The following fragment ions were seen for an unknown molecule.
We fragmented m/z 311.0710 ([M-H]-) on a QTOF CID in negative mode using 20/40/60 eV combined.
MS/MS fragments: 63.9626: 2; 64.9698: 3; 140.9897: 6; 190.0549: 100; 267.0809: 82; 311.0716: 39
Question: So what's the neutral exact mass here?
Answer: 312.0780
Question: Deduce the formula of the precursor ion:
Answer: C13H15N2O5S-
Question: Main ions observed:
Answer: 267.0809 C12H15N2O3S-; 190.0549 C7H12NO3S-; 140.9897 C5H3NO2S-
Question: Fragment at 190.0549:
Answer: C7H12NO3S-
Question: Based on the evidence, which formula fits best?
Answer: C13H16N2O5S
Question: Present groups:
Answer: carboxylic acid, sulfonamide, pyridine, pyrrolidine
Question: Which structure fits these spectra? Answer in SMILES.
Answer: n1cc(S(=O)(=O)N2CC3COCC3(C)C2)ccc1C(=O)O
